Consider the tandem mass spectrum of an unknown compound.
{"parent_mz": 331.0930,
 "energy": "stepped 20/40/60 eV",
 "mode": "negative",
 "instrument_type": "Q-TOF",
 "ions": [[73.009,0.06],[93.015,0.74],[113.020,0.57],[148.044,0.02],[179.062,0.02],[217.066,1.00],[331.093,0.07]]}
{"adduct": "[M-H]-", "formula": "C14H18F2N2O3S", "smiles": "c1(F)cccc(F)c1C(=O)NCCNS(=O)(=O)C1CC(C)C1"}
